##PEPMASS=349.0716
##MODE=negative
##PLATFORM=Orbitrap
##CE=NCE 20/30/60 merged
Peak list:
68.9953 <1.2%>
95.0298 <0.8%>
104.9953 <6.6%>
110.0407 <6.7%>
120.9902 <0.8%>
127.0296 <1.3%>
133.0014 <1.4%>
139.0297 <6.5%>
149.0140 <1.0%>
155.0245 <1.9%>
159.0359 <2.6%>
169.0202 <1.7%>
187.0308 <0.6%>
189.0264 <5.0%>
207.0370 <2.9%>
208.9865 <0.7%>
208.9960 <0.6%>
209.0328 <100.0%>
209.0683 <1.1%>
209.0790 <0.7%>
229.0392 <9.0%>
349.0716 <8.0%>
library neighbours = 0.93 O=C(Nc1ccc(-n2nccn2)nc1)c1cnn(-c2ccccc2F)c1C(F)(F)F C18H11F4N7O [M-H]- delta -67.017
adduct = [M-H]-
neutral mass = 350.0791
formula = C16H10F4N4O
fragments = 229.0392 C10H5F4N2-; 209.0328 C10H4F3N2-; 189.0264 C10H3F2N2-; 139.0297 C9H3N2-
smiles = O=C(Nc1ccncc1)c1cnn(-c2ccccc2F)c1C(F)(F)F
